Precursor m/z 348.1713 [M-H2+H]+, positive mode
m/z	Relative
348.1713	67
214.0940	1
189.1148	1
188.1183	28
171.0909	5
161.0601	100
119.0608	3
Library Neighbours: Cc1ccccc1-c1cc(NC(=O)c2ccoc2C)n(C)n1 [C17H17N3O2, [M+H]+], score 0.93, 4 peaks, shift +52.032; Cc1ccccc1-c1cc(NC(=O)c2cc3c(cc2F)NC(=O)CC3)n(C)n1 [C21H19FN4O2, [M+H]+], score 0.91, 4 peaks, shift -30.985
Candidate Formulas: C14H23N9S (-0.1 ppm), C21H23N3O2 (+1.9 ppm), C11H21F2N9O2 (+3.0 ppm), C11H24FN9OS (-3.4 ppm); 40 CHNOPSFCl formulas within 10 ppm
Formula: C21H23N3O2
Precursor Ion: C21H22N3O2+
Fragments: 188.1183 C11H14N3+, 171.0909 C11H11N2+, 161.0601 C10H9O2+, 119.0608 C7H7N2+
Smiles: COc1ccccc1CCC(=O)N1CCCC1c1nc2ccccc2[nH]1
Instrument: Bruker timsTOF Pro 2
Collision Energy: 20 eV
Ccs: 192.3
